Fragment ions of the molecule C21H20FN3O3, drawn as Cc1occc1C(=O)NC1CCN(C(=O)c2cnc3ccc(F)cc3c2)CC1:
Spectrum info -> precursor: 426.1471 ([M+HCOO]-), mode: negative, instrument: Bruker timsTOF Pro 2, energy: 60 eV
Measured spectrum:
data = [(81.0336, 34, "C5H5O-"), (96.0444, 31, "C5H6NO-"), (124.0393, 14, "C6H6NO2-"), (134.0398, 12), (146.0403, 100, "C9H5FN-"), (178.0883, 10), (189.0463, 13), (380.1344, 12)]
